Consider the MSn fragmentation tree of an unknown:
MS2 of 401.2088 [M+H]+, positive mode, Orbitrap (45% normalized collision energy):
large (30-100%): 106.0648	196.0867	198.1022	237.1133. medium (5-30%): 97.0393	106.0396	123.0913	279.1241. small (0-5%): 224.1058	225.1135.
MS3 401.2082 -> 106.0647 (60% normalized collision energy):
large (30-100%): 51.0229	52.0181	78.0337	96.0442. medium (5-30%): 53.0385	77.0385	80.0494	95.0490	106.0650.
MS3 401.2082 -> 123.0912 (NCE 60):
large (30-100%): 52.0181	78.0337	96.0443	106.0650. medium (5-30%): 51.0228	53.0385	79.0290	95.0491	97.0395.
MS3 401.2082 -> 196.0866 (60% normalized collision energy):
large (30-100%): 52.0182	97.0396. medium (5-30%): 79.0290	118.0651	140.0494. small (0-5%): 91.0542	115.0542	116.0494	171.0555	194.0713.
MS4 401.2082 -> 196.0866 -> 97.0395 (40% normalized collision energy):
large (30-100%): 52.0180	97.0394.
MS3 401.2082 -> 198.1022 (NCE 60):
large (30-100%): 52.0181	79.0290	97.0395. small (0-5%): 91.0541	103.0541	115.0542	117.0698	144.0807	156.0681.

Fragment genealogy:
C23H25N6O+ -(C16H17N5O)-> C7H8N+
C23H25N6O+ -(C16H14N4O)-> C7H11N2+
C23H25N6O+ -(C11H15N3O)-> C12H10N3+
formula	C23H24N6O
smiles	Cc1ccc(-c2nc3cnccn3c2NCCC(=O)NC(C)c2ccccn2)cc1
